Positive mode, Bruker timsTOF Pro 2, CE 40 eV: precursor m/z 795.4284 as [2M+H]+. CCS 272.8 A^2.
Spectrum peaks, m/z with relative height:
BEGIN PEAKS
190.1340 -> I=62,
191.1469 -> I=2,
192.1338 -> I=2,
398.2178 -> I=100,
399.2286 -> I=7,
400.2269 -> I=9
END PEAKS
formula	C21H27N5O3
groups	amide, methoxy, tertiary amine, benzene ring, pyridine, piperazine
smiles	COc1cccc(C(=O)NCC(=O)NCc2ccc(N3CCN(C)CC3)nc2)c1
